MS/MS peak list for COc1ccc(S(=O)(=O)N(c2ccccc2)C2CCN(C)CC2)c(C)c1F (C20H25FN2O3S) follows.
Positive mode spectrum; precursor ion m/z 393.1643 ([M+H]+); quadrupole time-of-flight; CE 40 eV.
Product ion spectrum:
| m/z | int % |
| ----- | ----- |
| 70.065 | 11 |
| 82.065 | 12 |
| 96.081 | 17 |
| 97.089 | 38 |
| 98.097 | 100 |
CCS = 185.0
